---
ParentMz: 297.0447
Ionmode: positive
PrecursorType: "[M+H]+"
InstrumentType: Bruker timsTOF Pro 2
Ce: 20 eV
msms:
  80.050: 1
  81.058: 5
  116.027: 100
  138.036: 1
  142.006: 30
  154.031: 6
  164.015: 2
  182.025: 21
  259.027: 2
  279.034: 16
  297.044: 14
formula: C13H10ClFN2O3
smiles: C(=O)(O)c1ccc(F)c(NC(=O)c2cc(Cl)cn2C)c1
